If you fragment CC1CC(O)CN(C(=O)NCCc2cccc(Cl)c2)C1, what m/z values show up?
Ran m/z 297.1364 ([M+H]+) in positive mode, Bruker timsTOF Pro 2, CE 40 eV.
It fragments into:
70.0650: 3 "C4H8N+", 79.0540: 5 "C6H7+", 81.0698: 18 "C6H9+", 82.0289: 4 "C4H4NO+", 98.0967: 100 "C6H12N+", 103.0545: 7 "C8H7+", 116.1075: 7 "C6H14NO+", 139.0317: 7 "C8H8Cl+"
Collision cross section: 163.3
